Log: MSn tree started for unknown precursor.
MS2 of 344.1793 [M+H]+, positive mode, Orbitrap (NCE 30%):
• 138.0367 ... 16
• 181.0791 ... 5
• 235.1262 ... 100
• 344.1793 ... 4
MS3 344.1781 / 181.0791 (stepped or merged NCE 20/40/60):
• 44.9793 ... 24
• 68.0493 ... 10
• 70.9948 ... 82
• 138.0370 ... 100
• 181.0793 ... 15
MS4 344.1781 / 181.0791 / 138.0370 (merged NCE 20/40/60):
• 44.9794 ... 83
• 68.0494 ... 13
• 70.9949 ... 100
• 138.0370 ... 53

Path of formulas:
C19H26N3OS+, minus C10H13NO gives C9H13N2S+, minus C2H5N gives C7H8NS+
{"formula": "C19H25N3OS", "smiles": "Cc1cccc(OCC2CCCN(Cc3csc(C4CC4)n3)C2)n1"}
